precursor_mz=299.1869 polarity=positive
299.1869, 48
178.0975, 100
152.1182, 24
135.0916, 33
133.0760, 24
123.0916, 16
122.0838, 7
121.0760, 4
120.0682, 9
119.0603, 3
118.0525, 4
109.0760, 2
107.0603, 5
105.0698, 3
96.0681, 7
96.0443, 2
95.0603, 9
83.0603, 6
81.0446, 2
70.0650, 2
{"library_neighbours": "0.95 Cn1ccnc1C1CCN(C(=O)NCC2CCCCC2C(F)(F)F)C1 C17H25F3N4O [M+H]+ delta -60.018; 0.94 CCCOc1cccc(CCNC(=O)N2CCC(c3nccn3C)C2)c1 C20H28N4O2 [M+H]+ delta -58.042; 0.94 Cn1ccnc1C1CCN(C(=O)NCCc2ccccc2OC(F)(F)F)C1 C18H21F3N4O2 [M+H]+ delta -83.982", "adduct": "[M+H]+", "candidate_formulas": "C17H22N4O (+0.9 ppm), C14H23FN4O2 (-3.0 ppm), C15H27N2O2P (-4.7 ppm); 7 CHNOPSFCl formulas within 5 ppm", "formula": "C17H22N4O", "smiles": "n1ccn(C)c1C1CCN(C(=O)NCCc2ccccc2)C1", "instrument": "Orbitrap ID-X, MSn scans merged into one pseudo-MS2", "collision_energy": "merged NCE 20/30/40/60"}
